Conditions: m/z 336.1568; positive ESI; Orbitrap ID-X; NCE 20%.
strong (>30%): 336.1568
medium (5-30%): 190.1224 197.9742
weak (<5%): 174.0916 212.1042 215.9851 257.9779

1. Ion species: [M+Na]+
2. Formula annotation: C19H23NO3
3. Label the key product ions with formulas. 190.1224 C12H16NO+
4. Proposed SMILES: COc1ccccc1OCCCC(=O)Nc1ccc(C)c(C)c1
